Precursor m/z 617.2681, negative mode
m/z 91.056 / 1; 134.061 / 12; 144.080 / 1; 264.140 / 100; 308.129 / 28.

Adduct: [2M-H]-
Neutral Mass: 309.1365
Formula: C19H19NO3
Precursor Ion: C38H37N2O6-
Fragments: 308.129 C19H18NO3-; 264.140 C18H18NO-; 134.061 C8H8NO-
Groups: carboxylic acid; amide; benzene ring
Smiles: CC1Cc2ccccc2CN1C(=O)c1cccc(CC(=O)O)c1
Instrument: Bruker timsTOF Pro 2
Collision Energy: 20/40/60 eV combined
Ccs: 242.2
